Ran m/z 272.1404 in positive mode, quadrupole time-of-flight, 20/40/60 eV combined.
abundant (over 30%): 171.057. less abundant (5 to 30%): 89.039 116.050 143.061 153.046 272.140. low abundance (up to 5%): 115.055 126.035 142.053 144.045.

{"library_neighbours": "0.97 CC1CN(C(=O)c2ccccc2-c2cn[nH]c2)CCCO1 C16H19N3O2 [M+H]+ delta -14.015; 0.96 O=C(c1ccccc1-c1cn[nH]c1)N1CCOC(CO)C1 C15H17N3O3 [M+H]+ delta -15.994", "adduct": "[M+H]+", "formula": "C15H17N3O2", "smiles": "N(CC1CCCO1)C(=O)c1ccccc1-c1cn[nH]c1"}
